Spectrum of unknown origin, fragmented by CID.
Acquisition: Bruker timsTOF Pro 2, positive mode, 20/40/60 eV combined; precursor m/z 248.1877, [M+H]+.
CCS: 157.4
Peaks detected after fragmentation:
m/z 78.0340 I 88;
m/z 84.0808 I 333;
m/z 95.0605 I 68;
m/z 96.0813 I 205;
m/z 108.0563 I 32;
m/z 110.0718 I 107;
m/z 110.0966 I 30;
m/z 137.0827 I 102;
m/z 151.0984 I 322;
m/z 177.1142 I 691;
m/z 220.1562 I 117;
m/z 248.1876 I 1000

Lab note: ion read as [M+H]+, so M = 248.1877 - 1.0073 = 247.1804 Da.
Mass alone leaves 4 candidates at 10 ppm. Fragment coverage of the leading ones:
C10H22FN5O -1.7 ppm, 27%
C13H21N5 +2.9 ppm, 100%
C12H26ClN3 -4.5 ppm, 16%
C12H25NO4 +8.4 ppm, 21%
The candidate C13H21N5 wins on explained fragment intensity; error +2.9 ppm, RDBE 6.
Explaining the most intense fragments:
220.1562 C11H18N5+, loss of ethylene (C2H4)
177.1142 C9H13N4+, loss of pyrrolidine (C4H9N)
151.0984 C7H11N4+, loss of C6H11N
137.0827 C6H9N4+, loss of C7H13N
110.0718 C5H8N3+, loss of C8H14N2
96.0813 C6H10N+, loss of C7H12N4
84.0808 C5H10N+, loss of C8H12N4
Bond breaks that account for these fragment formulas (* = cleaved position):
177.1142 *C1CCN(c2nnc(C)c(C)n2)C1
110.0718 *c1nnc(C)c(C)n1
84.0808 *C(*)N1CCCC1
The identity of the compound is Cc1nnc(N2CCC(N3CCCC3)C2)nc1C, formula C13H21N5.
